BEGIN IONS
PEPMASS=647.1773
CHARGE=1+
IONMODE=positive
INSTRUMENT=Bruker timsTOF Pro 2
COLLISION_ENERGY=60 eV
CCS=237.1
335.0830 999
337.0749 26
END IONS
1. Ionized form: [2M+Na]+
2. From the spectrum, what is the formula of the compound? C17H16N2O2S
3. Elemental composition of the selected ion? C34H32N4NaO4S2+
